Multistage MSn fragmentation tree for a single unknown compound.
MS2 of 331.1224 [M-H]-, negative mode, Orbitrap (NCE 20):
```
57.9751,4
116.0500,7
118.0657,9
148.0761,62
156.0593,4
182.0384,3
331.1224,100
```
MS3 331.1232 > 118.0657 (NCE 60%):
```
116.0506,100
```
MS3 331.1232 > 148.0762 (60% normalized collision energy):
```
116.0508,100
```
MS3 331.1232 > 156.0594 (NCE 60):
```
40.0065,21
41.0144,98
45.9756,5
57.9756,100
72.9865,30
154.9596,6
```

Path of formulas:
C16H19N4O2S- -(C8H11N3O2S)-> C8H8N-
C16H19N4O2S- -(C7H9N3OS)-> C9H10NO-
C16H19N4O2S- -(C10H9NO2)-> C6H10N3S-
Identify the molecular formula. C16H20N4O2S
Give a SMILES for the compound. O=C(Nc1nnc(CCCC)s1)N1CC(CO)c2ccccc21
